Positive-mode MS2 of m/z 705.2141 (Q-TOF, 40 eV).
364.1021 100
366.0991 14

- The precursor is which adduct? [2M+Na]+
- Assigned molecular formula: C16H23NO3S2
- Fragmentation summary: 364.1021 C16H23NNaO3S2+
